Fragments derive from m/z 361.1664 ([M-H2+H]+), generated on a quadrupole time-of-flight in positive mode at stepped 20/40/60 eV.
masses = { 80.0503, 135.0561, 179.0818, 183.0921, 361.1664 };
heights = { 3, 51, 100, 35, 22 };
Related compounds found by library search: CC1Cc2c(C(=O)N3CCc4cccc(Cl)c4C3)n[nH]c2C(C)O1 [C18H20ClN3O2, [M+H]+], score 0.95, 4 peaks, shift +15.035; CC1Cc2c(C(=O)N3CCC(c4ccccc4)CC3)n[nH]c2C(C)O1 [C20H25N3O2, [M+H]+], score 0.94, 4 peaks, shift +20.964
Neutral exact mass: 362.1743
Which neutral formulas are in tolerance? C12H24FN8O2P (+1.1 ppm), C21H22N4O2 (+1.4 ppm), C16H28FN2O4P (-6.3 ppm), C9H28FN8O2PS (-8.2 ppm); 69 CHNOPSFCl formulas within 10 ppm
Q: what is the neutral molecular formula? C21H22N4O2
Formula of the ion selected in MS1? C21H21N4O2+
RDBE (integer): 13
Give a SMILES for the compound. CC1Cc2c(C(=O)N3CC=C(c4ccc(C#N)cc4)CC3)n[nH]c2C(C)O1
